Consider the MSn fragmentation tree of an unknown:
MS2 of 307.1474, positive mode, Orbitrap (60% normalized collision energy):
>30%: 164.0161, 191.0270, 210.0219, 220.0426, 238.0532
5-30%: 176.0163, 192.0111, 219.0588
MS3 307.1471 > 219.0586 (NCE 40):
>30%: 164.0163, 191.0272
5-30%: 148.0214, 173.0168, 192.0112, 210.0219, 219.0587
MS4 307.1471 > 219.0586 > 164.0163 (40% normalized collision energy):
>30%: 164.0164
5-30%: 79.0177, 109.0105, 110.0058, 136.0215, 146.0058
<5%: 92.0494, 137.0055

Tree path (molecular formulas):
C16H23N2O2S+ -(C5H12O)-> C11H11N2OS+ -(C3H5N)-> C8H6NOS+
Q: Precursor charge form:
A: [M+H]+
Q: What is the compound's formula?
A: C16H22N2O2S
Q: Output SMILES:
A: CCn1ccc2sc(C)c(C(=O)NCCC(C)C)c2c1=O
